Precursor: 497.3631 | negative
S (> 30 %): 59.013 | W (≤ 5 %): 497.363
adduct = [M-H]-
neutral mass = 498.3709
formula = C32H50O4
fragments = 59.013 C2H3O2-
diagnostic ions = 59.013 = acetate or sugar cross-ring ion
class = Triterpenoids
name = 3-Acetyl-beta-boswellic acid
smiles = CC(=O)OC1CCC2(C)C(CCC3(C)C2CC=C2C4C(C)C(C)CCC4(C)CCC23C)C1(C)C(=O)O
instrument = Orbitrap ID-X
collision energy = 15% (normalized)
